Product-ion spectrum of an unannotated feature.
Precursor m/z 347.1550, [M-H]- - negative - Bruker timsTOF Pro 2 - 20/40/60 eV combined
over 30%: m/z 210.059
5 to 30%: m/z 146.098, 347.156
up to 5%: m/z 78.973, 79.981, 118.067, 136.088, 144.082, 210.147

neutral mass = 348.1620
precursor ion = C17H23N4O2S-
fragments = 210.059 C10H12NO2S-; 79.981 H2NO2S-
formula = C17H24N4O2S
rdbe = 8
groups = sulfonamide; benzene ring
smiles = Cc1nnc(C(NS(=O)(=O)c2ccc3c(c2)CCCC3)C(C)C)[nH]1
